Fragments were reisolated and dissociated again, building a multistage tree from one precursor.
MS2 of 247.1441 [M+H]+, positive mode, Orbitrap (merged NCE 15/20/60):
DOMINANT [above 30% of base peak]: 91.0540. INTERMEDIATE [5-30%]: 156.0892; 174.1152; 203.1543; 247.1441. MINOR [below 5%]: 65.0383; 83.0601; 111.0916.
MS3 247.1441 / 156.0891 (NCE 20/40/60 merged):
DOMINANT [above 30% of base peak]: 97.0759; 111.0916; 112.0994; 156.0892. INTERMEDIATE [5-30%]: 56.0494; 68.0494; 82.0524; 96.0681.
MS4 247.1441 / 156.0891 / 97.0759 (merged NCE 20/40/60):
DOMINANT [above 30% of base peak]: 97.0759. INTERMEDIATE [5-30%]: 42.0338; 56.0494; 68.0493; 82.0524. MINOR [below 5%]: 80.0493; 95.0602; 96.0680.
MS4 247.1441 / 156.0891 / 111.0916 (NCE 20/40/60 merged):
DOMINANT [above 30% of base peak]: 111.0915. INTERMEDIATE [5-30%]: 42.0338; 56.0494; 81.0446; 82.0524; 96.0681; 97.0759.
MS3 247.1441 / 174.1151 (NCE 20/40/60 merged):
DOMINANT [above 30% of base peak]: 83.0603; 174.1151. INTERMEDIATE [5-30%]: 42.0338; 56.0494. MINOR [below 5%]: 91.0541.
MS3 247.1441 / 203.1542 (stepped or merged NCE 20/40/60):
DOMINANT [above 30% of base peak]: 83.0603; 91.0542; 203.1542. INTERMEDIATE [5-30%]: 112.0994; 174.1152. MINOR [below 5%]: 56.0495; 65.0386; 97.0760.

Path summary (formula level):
C14H19N2O2+, minus C7H7 gives C7H12N2O2+, minus C2H3O2 gives C5H9N2+
C14H19N2O2+, minus C7H7 gives C7H12N2O2+, minus CHO2 gives C6H11N2+
C14H19N2O2+, minus C3H5O2 gives C11H14N2+
C14H19N2O2+, minus CO2 gives C13H19N2+
formula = C14H18N2O2
smiles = O=C(OCc1ccccc1)N1CCNCC12CC2
